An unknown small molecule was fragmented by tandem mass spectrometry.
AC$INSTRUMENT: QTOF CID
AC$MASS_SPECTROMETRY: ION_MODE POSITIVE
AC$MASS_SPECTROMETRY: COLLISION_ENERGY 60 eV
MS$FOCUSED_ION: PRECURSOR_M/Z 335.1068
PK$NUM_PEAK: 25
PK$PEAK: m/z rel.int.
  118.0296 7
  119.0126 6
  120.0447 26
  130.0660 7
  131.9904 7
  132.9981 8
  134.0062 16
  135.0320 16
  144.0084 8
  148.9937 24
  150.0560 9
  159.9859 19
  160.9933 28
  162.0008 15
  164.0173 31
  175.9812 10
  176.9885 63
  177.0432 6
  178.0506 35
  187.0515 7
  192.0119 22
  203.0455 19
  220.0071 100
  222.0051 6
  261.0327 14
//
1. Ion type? [M+H]+
2. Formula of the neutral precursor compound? C16H18N2O4S
3. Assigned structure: C=CCSc1nc2cc(C(=O)OC)ccc2c(=O)n1CC(C)O
4. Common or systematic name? methyl 3-(2-hydroxypropyl)-4-oxo-2-(prop-2-en-1-ylsulfanyl)-3,4-dihydroquinazoline-7-carboxylate
